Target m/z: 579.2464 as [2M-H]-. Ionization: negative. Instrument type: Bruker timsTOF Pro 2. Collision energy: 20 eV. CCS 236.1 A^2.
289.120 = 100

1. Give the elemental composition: C15H18N2O4
2. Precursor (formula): C30H35N4O8-
